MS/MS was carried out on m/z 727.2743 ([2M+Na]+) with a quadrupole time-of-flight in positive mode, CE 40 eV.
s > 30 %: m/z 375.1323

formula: C20H20N2O4
fragments: 375.1323 C20H20N2NaO4+
